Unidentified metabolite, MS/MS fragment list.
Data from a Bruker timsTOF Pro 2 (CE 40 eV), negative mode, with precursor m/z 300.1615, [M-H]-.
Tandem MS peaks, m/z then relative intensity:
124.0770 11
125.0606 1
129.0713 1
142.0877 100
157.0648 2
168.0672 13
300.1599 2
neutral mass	301.1678
fragments	168.0672 C8H10NO3-; 142.0877 C7H12NO2-; 124.0770 C7H10NO-
formula	C18H23NO3
smiles	C=CC(CC(=O)NC1CCC(C(=O)O)CC1)c1ccccc1
